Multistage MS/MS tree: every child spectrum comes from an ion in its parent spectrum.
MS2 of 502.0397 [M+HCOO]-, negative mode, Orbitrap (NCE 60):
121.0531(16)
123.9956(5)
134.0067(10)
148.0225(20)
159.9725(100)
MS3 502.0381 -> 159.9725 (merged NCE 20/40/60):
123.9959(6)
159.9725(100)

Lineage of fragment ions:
C23H18Cl2N3O4S- -(C17H14N2O4S)-> C6H4Cl2N-
Question: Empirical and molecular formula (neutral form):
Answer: C22H17Cl2N3O2S
Question: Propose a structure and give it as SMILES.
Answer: Cc1cc(OCc2nc3ccccc3s2)ccc1NC(=O)Nc1ccc(Cl)c(Cl)c1
Question: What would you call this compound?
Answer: diflapolin
